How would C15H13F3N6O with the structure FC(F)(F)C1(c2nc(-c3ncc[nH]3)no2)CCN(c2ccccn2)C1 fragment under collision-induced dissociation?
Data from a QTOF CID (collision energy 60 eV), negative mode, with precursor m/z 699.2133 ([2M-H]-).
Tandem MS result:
# Peak m/z,relative abundance,assignment
106.0274,125,
108.0202,33,
203.0372,230,C9H4FN4O-
223.0434,999,C9H5F2N4O-
243.0490,321,C12H5F2N4-
289.0844,45,C15H9N6O-
CCS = 229.0
